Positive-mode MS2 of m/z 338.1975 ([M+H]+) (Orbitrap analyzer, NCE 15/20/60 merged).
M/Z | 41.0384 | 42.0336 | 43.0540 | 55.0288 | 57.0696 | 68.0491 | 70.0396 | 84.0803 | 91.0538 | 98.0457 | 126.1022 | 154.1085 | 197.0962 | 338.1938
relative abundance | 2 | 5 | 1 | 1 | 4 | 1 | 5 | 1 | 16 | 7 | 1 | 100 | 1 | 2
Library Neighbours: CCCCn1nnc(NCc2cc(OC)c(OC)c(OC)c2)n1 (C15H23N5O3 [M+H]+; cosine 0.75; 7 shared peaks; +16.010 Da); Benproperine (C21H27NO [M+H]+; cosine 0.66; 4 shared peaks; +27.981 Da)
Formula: C19H23N5O
Fragments: 154.1085 C6H12N5+; 98.0457 C2H4N5+; 91.0538 C7H7+; 57.0696 C4H9+
Groups: benzene ring
Smiles: CCCCn1nnc(NCc2ccc(OCc3ccccc3)cc2)n1
Name: N-[4-(benzyloxy)benzyl]-2-butyl-2H-tetrazol-5-amine
